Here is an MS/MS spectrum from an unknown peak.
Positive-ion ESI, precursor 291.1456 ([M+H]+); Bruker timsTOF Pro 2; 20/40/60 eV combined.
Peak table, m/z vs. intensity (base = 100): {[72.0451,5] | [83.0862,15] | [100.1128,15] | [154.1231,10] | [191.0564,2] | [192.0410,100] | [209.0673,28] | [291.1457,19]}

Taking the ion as [M+H]+, the neutral mass is 291.1456 - 1.0073 = 290.1383 Da.
There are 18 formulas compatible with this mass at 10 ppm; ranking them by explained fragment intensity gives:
C14H18N4O3 +1.5 ppm, 100%
C12H23N2O4P -4.2 ppm, 100%
C9H19ClN8O +4.4 ppm, 100%
Fragment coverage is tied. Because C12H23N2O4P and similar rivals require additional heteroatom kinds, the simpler C14H18N4O3 is chosen (+1.5 ppm; RDBE 8).
Diagnostic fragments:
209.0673 C8H9N4O3+, loss of C6H10
192.0410 C8H6N3O3+, loss of C6H13N
154.1231 C9H16NO+, loss of C5H3N3O2
100.1128 C6H14N+, loss of C8H5N3O3
83.0862 C6H11+, loss of C8H8N4O3
72.0451 C3H6NO+, loss of C11H13N3O2
Identified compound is 3-(5-cyano-2,4-dioxo-1,2,3,4-tetrahydropyrimidin-1-yl)-N-cyclohexylpropanamide; C14H18N4O3; N#Cc1cn(CCC(=O)NC2CCCCC2)c(=O)[nH]c1=O
